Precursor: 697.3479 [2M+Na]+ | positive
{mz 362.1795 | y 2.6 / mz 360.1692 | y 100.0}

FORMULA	C20H23N3O2
INSTRUMENT	Bruker timsTOF Pro 2
COLLISION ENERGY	60 eV
CCS	264.7
